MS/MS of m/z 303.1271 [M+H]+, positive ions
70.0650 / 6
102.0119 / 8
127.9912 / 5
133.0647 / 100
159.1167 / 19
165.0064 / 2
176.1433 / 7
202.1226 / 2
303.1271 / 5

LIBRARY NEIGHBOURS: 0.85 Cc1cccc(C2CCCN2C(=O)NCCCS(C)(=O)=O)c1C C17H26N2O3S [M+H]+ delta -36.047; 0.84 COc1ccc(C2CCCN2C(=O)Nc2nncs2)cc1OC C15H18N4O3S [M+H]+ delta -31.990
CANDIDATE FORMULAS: C15H18N4OS (-1.0 ppm), C10H21F2N2O4P (-2.9 ppm), C9H21Cl2FN6 (+3.1 ppm), C8H15FN10S (+4.1 ppm), C12H19FN4O2S (-4.8 ppm); 20 CHNOPSFCl formulas within 5 ppm
FORMULA: C15H18N4OS
SMILES: Cc1ccc(C)c(C2CCCN2C(=O)Nc2cnns2)c1
INSTRUMENT: Orbitrap ID-X
COLLISION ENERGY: 30% (normalized)
